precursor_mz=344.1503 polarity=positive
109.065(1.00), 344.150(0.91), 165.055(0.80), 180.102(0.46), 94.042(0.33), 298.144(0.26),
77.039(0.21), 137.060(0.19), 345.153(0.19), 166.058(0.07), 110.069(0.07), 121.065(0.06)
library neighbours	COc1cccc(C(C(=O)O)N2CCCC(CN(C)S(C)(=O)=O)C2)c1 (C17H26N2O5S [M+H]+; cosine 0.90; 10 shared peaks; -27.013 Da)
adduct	[M+H]+
neutral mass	343.1420
candidate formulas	C16H22FNO6 (-0.3 ppm), C11H23ClFN5O4 (+2.2 ppm), C19H21NO5 (+3.1 ppm), C17H23F2NO2S (+3.7 ppm), C9H20ClF2N9O (-5.0 ppm); 49 CHNOPSFCl formulas within 10 ppm
formula	C19H21NO5
fragments	180.102 C10H14NO2+; 165.055 C9H9O3+; 109.065 C7H9O+
diagnostic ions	77.039 = phenyl
smiles	COc1cccc(C(C(=O)O)N(C)CC2COc3ccccc3O2)c1
instrument	Bruker timsTOF Pro 2
collision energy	20/40/60 eV combined
